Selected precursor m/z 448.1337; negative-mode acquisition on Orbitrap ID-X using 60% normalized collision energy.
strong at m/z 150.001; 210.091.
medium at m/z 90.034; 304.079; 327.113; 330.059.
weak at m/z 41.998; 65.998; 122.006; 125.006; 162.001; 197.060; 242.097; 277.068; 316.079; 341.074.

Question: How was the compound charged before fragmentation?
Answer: [M-H]-
Question: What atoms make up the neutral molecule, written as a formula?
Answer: C24H23N3O4S
Question: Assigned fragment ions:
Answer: 330.059 C20H12NO2S-; 304.079 C19H14NOS-; 90.034 C6H4N-
Question: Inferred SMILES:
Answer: CNC(=O)c1c(NC(=O)c2ccc(-c3ccccc3)cc2)sc2c1CCN(C(=O)OC)C2
